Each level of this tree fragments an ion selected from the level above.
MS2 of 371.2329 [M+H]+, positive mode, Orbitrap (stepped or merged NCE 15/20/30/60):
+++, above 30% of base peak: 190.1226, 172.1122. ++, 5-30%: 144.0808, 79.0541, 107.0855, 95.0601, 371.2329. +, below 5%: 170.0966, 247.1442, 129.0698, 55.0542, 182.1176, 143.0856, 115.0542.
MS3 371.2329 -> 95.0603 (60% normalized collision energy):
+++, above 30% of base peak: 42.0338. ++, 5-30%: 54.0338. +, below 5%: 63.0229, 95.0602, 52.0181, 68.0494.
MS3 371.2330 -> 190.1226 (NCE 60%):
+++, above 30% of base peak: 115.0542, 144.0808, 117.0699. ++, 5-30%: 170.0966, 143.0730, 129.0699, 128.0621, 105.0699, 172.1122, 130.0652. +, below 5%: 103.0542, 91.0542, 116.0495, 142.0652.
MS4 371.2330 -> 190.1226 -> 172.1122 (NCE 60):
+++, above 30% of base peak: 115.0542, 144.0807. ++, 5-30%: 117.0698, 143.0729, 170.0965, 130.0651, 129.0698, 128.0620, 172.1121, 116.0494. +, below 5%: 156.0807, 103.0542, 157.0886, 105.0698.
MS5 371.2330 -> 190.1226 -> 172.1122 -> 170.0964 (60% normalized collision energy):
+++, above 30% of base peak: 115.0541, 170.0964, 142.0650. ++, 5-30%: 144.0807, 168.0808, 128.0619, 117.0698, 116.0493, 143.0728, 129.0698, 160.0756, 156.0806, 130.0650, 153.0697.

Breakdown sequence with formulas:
C22H31N2O3+ -(C17H24O3)-> C5H7N2+
C22H31N2O3+ -(C10H15NO2)-> C12H16NO+ -(H2O)-> C12H14N+ -(H2)-> C12H12N+
{"formula": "C22H30N2O3", "smiles": "O=C(CCC1CCCC1)NCC(=O)N1CCCC2(C1)OCc1ccccc12"}
